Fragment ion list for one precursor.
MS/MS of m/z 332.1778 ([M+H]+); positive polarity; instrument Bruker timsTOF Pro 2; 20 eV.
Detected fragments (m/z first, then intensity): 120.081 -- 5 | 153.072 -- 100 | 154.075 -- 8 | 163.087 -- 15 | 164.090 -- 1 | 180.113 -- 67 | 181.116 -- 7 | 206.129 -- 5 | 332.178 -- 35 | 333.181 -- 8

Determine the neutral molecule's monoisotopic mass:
331.1696
Which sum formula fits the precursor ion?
C18H23FN3O2+
Assign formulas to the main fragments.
206.129 C11H16N3O+, 180.113 C9H14N3O+, 163.087 C9H11N2O+, 153.072 C9H10FO+, 120.081 C8H10N+
Assign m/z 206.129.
C11H16N3O+
Proposed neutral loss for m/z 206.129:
C7H7FO
Assigned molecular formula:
C18H22FN3O2
Total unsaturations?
9
Notes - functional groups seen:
methoxy; urea; benzene ring; pyridine; aryl fluoride
Give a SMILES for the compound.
COc1cccc(F)c1C(C)NC(=O)NCCc1ccc(C)nc1
Name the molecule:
3-[1-(2-fluoro-6-methoxyphenyl)ethyl]-1-[2-(6-methylpyridin-3-yl)ethyl]urea
